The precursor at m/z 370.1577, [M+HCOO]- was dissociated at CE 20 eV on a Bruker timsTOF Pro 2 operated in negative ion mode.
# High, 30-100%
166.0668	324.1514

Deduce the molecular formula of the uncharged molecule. C19H20FN3O. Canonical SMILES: CCN(CC(=O)NCc1ccc(F)cc1)Cc1cccc(C#N)c1.
